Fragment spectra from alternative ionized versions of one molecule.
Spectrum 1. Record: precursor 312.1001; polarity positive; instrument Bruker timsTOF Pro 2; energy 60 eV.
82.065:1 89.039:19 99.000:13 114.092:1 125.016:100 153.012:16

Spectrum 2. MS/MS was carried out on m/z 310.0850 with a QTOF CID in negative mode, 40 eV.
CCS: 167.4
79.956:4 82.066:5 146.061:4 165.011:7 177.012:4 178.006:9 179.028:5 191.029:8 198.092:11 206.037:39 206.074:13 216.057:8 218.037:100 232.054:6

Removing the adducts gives 311.0928 from 312.1001 as [M+H]+, 311.0923 from 310.0850 as [M-H]-.
Formula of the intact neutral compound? C15H18ClNO4. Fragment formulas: from the [M+H]+ precursor, 153.012 C8H6ClO+; 125.016 C7H6Cl+; 89.039 C7H5+. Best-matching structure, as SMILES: COCC1(C(=O)O)CCCN1C(=O)c1cc(Cl)ccc1C.
